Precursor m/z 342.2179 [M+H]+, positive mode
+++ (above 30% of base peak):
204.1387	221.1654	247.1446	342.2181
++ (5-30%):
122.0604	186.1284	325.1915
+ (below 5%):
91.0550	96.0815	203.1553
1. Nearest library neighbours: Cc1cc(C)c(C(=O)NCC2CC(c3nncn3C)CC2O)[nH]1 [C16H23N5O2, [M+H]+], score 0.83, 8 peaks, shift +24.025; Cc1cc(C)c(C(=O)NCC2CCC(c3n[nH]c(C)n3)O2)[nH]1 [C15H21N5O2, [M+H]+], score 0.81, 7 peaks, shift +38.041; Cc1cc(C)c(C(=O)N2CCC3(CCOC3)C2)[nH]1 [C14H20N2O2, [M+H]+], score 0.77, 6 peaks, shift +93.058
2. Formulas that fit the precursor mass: C20H27N3O2 (+0.9 ppm), C10H25F2N9O2 (+2.0 ppm), C10H28FN9OS (-4.5 ppm); 28 CHNOPSFCl formulas within 10 ppm
3. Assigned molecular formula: C20H27N3O2
4. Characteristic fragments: 91.0550 = benzyl/tropylium
5. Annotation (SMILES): Cc1cc(C)c(C(=O)NC2CN(Cc3ccccc3)CCC2CO)[nH]1
6. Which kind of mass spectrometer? Bruker timsTOF Pro 2
7. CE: 20 eV
8. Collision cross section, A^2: 191.5
